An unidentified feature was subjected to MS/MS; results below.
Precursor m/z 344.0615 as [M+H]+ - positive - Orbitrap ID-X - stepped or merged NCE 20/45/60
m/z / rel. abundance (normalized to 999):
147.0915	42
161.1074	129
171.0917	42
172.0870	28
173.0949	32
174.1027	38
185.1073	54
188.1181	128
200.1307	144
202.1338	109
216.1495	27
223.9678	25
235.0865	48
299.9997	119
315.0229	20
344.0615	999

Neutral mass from [M+H]+: 344.0615 - 1.0073 = 343.0542 Da.
Allowing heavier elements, C13H18IN3 fits at -0.9 ppm (RDBE 6).
Fragment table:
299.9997 C10H11IN3+, loss of C3H8
202.1338 C12H16N3+, loss of CH3I
200.1307 C13H16N2+, loss of H3IN
188.1181 C11H14N3+, loss of C2H5I
185.1073 C12H13N2+, loss of CH6IN
171.0917 C11H11N2+, loss of C2H8IN
Note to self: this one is CCC(CC)c1cc(C)nc2c(I)c(C)nn12, C13H18IN3.
